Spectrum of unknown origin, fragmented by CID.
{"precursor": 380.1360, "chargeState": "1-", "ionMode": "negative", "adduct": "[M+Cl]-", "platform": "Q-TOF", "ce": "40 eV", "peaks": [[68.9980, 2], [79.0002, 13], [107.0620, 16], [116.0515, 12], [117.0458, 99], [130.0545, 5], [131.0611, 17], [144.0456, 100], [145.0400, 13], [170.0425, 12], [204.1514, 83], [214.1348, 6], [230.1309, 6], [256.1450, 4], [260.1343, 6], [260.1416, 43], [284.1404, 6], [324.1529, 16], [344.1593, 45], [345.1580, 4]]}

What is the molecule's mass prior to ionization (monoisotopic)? 345.1664. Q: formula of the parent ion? C16H22ClF3N3O2-. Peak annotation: 344.1593 C16H21F3N3O2-; 260.1416 C14H18N3O2-; 144.0456 C9H6NO-; 131.0611 C8H7N2-; 117.0458 C7H5N2-. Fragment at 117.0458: C7H5N2-. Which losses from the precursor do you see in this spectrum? ClH (hydrogen chloride) to 344.1593. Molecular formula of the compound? C16H22F3N3O2. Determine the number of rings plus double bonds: 6. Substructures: amide, tertiary amine, aniline nitrogen, benzene ring, piperidine, trifluoromethyl. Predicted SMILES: FC(F)(F)COCC(=O)Nc1ccccc1NC1CCN(C)CC1. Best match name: N-{2-[(1-methylpiperidin-4-yl)amino]phenyl}-2-(2,2,2-trifluoroethoxy)acetamide.
